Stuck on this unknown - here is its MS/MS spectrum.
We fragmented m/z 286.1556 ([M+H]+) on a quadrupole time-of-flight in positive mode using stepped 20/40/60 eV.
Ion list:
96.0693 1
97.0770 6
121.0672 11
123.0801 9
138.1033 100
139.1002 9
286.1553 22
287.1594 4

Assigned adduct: [M+H]+. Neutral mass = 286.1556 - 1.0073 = 285.1483 Da.
21 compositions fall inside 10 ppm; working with C16H19N3O2 (+2.1 ppm; RDBE 9).
My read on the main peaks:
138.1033 C7H12N3+, loss of C9H8O2
123.0801 C8H11O+, loss of C8H9N3O
121.0672 C8H9O+, loss of C8H11N3O; methoxybenzyl
For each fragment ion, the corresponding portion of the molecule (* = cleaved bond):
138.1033 *Nc1cc(CC)nc(C)n1
123.0801 *Cc1ccc(OC)cc1
121.0672 *Cc1ccc(OC)cc1
Pretty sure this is CCc1cc(NC(=O)Cc2ccc(OC)cc2)nc(C)n1 - formula checks out as C16H19N3O2.
